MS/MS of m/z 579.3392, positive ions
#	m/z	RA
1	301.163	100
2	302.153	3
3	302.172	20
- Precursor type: [2M+Na]+
- Write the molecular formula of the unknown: C14H22N4O2
- Unsaturation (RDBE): 6
- Instrument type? Bruker timsTOF Pro 2
- CE: 20 eV
- Collision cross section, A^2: 235.3
